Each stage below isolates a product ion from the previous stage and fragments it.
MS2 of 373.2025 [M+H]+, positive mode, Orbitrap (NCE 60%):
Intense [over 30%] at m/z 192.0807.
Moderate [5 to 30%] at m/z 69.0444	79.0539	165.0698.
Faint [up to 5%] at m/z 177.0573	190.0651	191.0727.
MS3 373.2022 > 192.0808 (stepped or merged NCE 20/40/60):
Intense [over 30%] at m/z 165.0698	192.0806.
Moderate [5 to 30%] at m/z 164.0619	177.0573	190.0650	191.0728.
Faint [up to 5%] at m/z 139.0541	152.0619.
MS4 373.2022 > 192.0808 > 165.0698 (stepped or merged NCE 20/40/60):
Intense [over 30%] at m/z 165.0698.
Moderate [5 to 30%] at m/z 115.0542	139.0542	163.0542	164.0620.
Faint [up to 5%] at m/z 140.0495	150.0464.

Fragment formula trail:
C23H25N4O+ -(C9H15N3O)-> C14H10N+ -(CHN)-> C13H9+
Which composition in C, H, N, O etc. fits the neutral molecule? C23H24N4O. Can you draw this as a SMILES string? N#Cc1ccccc1-c1ccc(CNC2CC(Cn3cccn3)CC2O)cc1.
